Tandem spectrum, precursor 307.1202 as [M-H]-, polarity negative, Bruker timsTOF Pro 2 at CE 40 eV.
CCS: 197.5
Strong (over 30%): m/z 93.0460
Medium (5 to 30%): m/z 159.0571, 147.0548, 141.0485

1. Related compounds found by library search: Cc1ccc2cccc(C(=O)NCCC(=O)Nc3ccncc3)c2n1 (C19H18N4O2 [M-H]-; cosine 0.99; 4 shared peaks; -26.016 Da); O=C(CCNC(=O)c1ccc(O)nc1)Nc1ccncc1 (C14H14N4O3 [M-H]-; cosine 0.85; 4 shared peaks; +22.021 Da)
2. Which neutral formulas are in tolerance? C17H16N4O2 (+0.5 ppm), C11H22Cl2N6 (-2.7 ppm), C10H21FN6S2 (+7.0 ppm), C9H17FN6O5 (+9.8 ppm); 36 CHNOPSFCl formulas within 10 ppm
3. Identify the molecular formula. C17H16N4O2
4. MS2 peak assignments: 159.0571 C9H7N2O-, 93.0460 C5H5N2-
5. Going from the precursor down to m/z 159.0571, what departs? C8H8N2O
6. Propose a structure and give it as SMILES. O=C(CCNC(=O)c1ccc2[nH]ccc2c1)Nc1ccncc1
